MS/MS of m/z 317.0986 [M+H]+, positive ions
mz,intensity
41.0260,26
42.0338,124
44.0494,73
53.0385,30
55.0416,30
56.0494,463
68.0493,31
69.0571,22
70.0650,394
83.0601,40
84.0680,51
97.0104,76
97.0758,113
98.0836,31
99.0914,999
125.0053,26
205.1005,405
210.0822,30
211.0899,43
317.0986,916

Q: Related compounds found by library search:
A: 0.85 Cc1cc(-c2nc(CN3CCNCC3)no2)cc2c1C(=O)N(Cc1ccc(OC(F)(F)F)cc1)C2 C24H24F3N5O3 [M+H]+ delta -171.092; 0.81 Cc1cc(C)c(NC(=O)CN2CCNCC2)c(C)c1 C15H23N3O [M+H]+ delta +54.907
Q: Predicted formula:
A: C13H20N2O3S2
Q: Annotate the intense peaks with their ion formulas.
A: 205.1005 C8H17N2O2S+, 99.0914 C5H11N2+, 97.0758 C5H9N2+, 97.0104 C5H5S+, 70.0650 C4H8N+, 56.0494 C3H6N+, 44.0494 C2H6N+, 42.0338 C2H4N+
Q: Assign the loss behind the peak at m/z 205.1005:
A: C5H4OS
Q: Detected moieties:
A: ketone; tertiary amine; sulfonamide; piperazine; thiophene
Q: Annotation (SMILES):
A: c1(C(=O)CN2CCN(S(=O)(=O)CCC)CC2)cccs1
Q: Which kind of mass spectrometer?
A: Orbitrap ID-X, MSn scans merged into one pseudo-MS2
Q: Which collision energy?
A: stepped or merged NCE 20/40/45/60
